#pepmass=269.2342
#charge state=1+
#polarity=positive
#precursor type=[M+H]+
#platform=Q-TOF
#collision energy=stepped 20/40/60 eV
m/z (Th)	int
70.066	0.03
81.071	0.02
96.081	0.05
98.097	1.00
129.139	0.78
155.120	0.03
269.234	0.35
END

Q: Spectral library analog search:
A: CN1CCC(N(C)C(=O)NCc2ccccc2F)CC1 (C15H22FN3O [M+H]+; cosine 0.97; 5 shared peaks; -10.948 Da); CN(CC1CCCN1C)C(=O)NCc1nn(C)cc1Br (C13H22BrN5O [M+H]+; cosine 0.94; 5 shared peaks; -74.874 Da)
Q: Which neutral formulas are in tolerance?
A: C14H28N4O (+2.3 ppm), C7H25FN10 (+8.0 ppm)
Q: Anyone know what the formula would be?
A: C14H28N4O
Q: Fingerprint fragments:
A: 70.066 = pyrrolinium (proline/pyrrolidine immonium)
Q: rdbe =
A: 3
Q: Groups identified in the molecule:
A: primary amine; tertiary amine; urea; pyrrolidine
Q: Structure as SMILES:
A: CN(CC1CCCN1C)C(=O)NC1CCC(CN)C1
Q: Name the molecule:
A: 1-[3-(aminomethyl)cyclopentyl]-3-methyl-3-[(1-methylpyrrolidin-2-yl)methyl]urea
